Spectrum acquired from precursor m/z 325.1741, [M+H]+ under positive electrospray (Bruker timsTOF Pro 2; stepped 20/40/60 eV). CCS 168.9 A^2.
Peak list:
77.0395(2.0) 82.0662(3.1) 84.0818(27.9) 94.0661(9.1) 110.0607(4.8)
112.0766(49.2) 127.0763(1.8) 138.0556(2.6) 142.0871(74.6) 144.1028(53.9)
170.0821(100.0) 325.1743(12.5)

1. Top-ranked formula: C14H23F3N2O3
2. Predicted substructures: ester; methoxy; urea; piperidine; trifluoromethyl
3. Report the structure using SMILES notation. FC(F)(F)C(NC(=O)N1CCC(C(=O)OC)CC1)C(C)CC
